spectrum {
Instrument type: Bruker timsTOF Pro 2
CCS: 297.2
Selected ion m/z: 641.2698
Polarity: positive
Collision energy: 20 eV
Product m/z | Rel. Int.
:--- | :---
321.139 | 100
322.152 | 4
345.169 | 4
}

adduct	[2M+H]+
formula	C15H20N4O2S
precursor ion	C30H41N8O4S2+
